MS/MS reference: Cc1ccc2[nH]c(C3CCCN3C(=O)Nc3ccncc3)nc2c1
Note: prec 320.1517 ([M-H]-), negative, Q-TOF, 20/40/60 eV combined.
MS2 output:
strong (>30%): 200.120 131.062
medium (5-30%): 172.088 156.058
weak (<5%): 198.102 145.077
